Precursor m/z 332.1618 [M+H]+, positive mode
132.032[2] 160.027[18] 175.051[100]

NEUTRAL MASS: 331.1532
FORMULA: C17H21N3O4
PRECURSOR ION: C17H22N3O4+
FRAGMENTS: 175.051 C9H7N2O2+; 160.027 C8H4N2O2+
SMILES: CCOC(=O)C1CCCN(C(=O)c2cnn3cccc(OC)c23)C1
INSTRUMENT: Bruker timsTOF Pro 2
COLLISION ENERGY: 40 eV
